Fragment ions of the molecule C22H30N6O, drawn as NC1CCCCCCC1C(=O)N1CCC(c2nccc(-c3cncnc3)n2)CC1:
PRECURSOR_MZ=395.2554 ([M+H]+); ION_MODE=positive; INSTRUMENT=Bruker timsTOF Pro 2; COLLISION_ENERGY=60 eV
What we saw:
    [242.1403, 23] <C13H16N5+>
    [240.1245, 29] <C13H14N5+>
    [225.1139, 100] <C13H13N4+>
    [223.0985, 6] <C13H11N4+>
    [213.1136, 4] <C12H13N4+>
    [212.0958, 4]
    [210.0905, 21]
    [209.0822, 9] <C12H9N4+>
    [199.0978, 19] <C11H11N4+>
    [197.0823, 22] <C11H9N4+>
    [196.0764, 13]
    [185.0827, 5] <C10H9N4+>
    [159.0675, 4] <C8H7N4+>
    [94.0653, 4] <C6H8N+>
    [67.0541, 6] <C5H7+>
Ion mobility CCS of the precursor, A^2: 193.6
